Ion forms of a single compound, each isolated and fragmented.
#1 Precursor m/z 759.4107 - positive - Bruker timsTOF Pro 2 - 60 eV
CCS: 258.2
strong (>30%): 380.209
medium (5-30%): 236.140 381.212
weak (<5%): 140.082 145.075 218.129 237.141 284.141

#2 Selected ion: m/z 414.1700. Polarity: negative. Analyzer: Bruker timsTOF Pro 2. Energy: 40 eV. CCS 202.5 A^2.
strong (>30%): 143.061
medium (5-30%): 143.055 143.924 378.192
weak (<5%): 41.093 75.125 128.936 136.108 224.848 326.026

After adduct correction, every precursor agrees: 379.2017 from 759.4107 as [2M+H]+, 379.2006 from 414.1700 as [M+Cl]-.
Formula: C21H25N5O2
Fragments: from the [2M+H]+ precursor, 380.209 C21H26N5O2+, 284.141 C16H18N3O2+, 236.140 C12H18N3O2+
Smiles: c1cn(CC2CC(O)C(NC(=O)Cc3cncn3C)C2)c(-c2ccccc2)n1
